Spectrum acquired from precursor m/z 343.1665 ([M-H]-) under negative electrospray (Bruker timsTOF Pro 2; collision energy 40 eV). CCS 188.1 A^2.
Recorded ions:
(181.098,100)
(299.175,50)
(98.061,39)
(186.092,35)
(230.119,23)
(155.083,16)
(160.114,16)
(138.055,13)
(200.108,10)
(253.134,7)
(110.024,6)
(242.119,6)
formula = C19H24N2O4
smiles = O=C(O)c1ccccc1C1CCN(C(=O)CN2CCCCC2=O)CC1
